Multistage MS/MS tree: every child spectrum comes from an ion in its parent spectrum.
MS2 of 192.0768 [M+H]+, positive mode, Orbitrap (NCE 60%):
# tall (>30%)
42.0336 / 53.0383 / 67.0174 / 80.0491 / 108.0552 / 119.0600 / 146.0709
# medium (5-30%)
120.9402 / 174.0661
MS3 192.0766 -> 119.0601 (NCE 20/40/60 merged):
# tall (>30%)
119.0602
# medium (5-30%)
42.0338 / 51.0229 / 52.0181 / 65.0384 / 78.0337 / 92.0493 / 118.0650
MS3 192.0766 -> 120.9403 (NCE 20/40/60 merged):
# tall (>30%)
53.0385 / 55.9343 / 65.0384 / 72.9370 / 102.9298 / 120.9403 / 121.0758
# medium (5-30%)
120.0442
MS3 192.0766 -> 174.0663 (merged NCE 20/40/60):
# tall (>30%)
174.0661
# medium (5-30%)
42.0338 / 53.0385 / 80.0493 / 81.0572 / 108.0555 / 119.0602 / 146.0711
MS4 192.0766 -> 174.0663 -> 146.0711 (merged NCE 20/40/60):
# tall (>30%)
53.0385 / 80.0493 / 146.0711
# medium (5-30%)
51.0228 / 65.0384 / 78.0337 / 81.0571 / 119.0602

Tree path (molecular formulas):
C9H10N3O2+ -(H2O)-> C9H8N3O+ -(CO)-> C8H8N3+
{"formula": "C9H9N3O2", "smiles": "Cc1nc2ccnn2c(C)c1C(=O)O"}
